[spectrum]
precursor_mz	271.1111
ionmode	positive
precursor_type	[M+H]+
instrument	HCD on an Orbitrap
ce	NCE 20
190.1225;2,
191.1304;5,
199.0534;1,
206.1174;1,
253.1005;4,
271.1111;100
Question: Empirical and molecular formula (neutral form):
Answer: C12H18N2O3S
Question: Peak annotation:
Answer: 253.1005 C12H17N2O2S+, 191.1304 C12H17NO+
Question: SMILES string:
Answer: NS(=O)(=O)c1ccc(N2CCC(CO)CC2)cc1
